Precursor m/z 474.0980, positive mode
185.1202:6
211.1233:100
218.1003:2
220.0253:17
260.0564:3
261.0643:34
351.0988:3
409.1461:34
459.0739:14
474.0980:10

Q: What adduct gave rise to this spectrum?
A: [M+H]+
Q: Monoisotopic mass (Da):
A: 473.0902
Q: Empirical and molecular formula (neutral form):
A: C22H23N3O3S3
Q: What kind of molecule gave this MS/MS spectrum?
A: Benzenesulfonamides
Q: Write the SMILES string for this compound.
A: CC(=O)NS(=O)(=O)c1ccc(N=c2ssc3c2-c2cc(C)ccc2N(C)C3(C)C)cc1
Q: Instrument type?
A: Orbitrap ID-X
Q: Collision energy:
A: NCE 30
